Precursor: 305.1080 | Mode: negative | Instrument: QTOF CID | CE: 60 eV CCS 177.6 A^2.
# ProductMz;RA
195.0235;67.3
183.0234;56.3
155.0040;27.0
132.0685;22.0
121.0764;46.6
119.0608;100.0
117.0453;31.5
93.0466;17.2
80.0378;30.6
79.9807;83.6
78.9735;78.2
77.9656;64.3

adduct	[M-H]-
neutral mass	306.1150
formula	C14H18N4O2S
fragments	119.0608 C7H7N2-; 79.9807 H2NO2S-; 78.9735 HNO2S-
smiles	NS(=O)(=O)c1ccc(N2CCCC(c3ccn[nH]3)C2)cc1
name	4-[3-(1H-pyrazol-5-yl)piperidin-1-yl]benzene-1-sulfonamide
